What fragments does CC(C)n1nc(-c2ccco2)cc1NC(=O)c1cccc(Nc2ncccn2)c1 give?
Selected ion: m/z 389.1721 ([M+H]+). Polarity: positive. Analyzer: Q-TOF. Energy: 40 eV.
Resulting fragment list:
≤ 5 % | 172.0875 [C10H10N3+]
> 30 % | 170.0719 [C10H8N3+]	198.0668 [C11H8N3O+]	329.1157 [C18H13N6O+]
Collision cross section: 200.5
